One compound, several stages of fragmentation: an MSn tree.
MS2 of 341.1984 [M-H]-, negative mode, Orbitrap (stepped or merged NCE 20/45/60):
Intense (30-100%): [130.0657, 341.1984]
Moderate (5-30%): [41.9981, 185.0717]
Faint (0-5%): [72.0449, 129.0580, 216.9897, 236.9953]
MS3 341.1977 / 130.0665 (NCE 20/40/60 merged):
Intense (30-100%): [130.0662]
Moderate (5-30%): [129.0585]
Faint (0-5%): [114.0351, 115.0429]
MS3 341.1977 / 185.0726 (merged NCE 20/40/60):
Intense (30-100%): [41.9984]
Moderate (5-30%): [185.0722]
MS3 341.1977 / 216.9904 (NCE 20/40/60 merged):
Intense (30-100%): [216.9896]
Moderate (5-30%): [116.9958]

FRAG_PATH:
C19H25N4O2-, minus C10H17N3O2 gives C9H8N-
C19H25N4O2-, minus C8H16N2O gives C11H9N2O-
- Anyone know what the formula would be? C19H26N4O2
- Canonical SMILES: CC(=O)N(C)C1CCN(C(=O)NCCc2cccc3[nH]ccc23)CC1
